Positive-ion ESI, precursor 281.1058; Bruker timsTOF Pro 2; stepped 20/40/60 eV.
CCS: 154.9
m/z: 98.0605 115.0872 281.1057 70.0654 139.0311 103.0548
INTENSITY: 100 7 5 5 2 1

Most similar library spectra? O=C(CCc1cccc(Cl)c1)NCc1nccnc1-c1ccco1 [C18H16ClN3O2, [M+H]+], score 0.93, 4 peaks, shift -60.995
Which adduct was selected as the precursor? [M+H]+
Formula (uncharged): C14H17ClN2O2
Candidate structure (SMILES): CN1CC(NC(=O)CCc2cccc(Cl)c2)CC1=O
